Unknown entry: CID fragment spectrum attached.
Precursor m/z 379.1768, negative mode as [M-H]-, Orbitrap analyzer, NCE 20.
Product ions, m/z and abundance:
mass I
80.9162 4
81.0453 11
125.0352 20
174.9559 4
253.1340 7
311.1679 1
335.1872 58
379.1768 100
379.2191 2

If [M-H]- is correct, the neutral compound is 379.1768 + 1.0073 = 380.1841 Da.
5 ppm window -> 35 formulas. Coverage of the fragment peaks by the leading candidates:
C13H28N6O5S -0.3 ppm, 92%
C11H22F2N10O3 -1.0 ppm, 92%
C21H24N4O3 -2.0 ppm, 92%
C12H26FN8O3P -2.3 ppm, 92%
Rather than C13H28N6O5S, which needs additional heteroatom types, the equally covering C21H24N4O3 is selected (-2.0 ppm, RDBE 12).
Major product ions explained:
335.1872 C20H23N4O-, loss of carbon dioxide (CO2)
253.1340 C16H17N2O-, loss of C5H6N2O2
125.0352 C5H5N2O2-, loss of C16H18N2O
81.0453 C4H5N2-, loss of C17H18N2O3
Substructure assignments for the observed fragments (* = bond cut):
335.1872 *c1cnn(C2CCN(C(=O)c3cc4c(C)cc(C)cc4[nH]3)CC2)c1C
253.1340 *C1CCN(C(=O)c2cc3c(C)cc(C)cc3[nH]2)CC1
125.0352 *n1ncc(C(=O)O)c1C
81.0453 *c1cnn(*)c1C
Output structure Cc1cc(C)c2cc(C(=O)N3CCC(n4ncc(C(=O)O)c4C)CC3)[nH]c2c1, formula C21H24N4O3.
